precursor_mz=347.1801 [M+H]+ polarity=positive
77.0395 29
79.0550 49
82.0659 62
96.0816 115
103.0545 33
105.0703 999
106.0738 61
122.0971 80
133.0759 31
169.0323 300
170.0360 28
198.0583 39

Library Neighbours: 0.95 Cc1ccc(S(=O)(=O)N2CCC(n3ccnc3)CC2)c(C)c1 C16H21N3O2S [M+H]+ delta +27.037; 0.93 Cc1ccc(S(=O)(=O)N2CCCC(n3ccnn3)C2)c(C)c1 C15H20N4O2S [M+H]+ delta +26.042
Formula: C19H26N2O2S
Diagnostic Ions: 77.0395 = phenyl
Smiles: Cc1ccc(S(=O)(=O)N2CCC(n3c(C)ccc3C)CC2)c(C)c1
Instrument: Bruker timsTOF Pro 2
Collision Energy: 40 eV
Ccs: 184.8
